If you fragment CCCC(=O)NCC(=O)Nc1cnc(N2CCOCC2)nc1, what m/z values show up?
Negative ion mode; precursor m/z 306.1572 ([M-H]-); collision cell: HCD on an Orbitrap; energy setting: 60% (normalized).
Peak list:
High, 30-100%: 179.0928, 236.1142 | Mid, 5-30%: 126.0560, 133.0514, 134.0590, 177.0410, 192.0642
